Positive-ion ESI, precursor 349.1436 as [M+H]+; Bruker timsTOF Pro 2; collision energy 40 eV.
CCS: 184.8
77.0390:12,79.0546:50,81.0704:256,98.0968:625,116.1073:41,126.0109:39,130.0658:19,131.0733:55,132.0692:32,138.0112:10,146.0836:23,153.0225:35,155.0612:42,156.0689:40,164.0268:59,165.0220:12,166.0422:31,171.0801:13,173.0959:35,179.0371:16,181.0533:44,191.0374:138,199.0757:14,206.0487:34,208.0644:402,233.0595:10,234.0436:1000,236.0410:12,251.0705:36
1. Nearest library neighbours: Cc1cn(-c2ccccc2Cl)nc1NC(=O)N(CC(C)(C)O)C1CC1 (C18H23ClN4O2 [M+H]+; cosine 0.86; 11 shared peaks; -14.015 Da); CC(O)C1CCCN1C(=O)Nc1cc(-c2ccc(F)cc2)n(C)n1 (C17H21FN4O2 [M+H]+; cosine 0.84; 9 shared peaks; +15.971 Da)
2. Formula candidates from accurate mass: C17H21ClN4O2 (+2.9 ppm), C12H26F2N2O3S2 (+3.0 ppm), C14H24F4O3S (-5.5 ppm), C17H26F2OS2 (-8.6 ppm); 82 CHNOPSFCl formulas within 10 ppm
3. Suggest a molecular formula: C17H21ClN4O2
4. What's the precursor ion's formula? C17H22ClN4O2+
5. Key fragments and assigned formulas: 234.0436 C11H9ClN3O+, 208.0644 C10H11ClN3+, 98.0968 C6H12N+
6. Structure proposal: Cc1cn(-c2ccc(Cl)cc2)nc1NC(=O)NC1CCCCC1O
7. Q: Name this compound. 3-[1-(4-chlorophenyl)-4-methyl-1H-pyrazol-3-yl]-1-(2-hydroxycyclohexyl)urea
